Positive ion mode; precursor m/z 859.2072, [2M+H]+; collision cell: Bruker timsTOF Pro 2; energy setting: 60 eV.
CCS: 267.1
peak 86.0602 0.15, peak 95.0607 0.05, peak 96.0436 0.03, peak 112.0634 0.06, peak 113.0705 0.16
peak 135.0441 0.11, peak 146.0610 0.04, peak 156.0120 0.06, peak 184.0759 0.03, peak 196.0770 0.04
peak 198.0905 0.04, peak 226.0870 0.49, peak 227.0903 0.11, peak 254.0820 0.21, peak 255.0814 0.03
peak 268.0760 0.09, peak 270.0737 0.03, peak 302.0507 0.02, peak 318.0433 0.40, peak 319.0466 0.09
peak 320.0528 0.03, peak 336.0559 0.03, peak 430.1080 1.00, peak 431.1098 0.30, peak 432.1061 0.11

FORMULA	C20H19N3O6S
SMILES	C(=O)(Nc1ccc(S(=O)(=O)Nc2onc(C)c2C)cc1)C1COc2ccccc2O1
